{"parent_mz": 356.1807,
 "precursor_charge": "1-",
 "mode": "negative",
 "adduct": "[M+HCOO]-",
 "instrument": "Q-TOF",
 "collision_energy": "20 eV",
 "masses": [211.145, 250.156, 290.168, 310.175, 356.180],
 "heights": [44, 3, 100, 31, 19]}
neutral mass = 311.1821
candidate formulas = C13H24F3N3O2 (+1.4 ppm), C11H21N9O2 (+2.2 ppm), C11H29N5OS2 (+3.7 ppm), C19H22FN3 (+8.7 ppm); 17 CHNOPSFCl formulas within 10 ppm
formula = C13H24F3N3O2
smiles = CN(CCO)C1(CNC(=O)NCC(F)(F)F)CCCCC1
